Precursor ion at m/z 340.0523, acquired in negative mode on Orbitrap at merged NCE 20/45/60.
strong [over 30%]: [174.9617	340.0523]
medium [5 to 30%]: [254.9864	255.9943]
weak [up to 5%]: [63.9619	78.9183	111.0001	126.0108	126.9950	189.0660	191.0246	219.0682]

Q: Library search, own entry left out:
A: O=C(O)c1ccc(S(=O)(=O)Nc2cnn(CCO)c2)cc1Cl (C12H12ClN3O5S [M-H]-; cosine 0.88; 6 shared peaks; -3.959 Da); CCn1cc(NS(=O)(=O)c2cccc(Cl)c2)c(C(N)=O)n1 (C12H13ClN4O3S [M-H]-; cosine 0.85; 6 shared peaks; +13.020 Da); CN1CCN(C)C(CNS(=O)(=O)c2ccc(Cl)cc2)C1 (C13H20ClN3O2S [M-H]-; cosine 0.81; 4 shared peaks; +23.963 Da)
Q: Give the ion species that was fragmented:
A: [M-H]-
Q: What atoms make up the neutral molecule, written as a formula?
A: C14H16ClN3O3S
Q: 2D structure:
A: O=S(=O)(Nc1cnn(C2CCOCC2)c1)c1cccc(Cl)c1
